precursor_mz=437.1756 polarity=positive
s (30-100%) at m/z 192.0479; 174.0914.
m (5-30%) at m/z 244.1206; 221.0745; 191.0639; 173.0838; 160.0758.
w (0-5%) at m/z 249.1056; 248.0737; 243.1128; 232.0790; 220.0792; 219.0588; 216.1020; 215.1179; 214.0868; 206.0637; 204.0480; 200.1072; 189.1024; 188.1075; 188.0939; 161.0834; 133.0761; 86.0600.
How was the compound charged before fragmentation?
[M+H]+
So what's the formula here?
C22H24N6O2S
Precursor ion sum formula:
C22H25N6O2S+
Annotation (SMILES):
COc1ccc2c(CCNC(=O)C(C)Sc3nnnn3-c3cccc(C)c3)c[nH]c2c1
Instrument:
Orbitrap ID-X
Collision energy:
NCE 30%
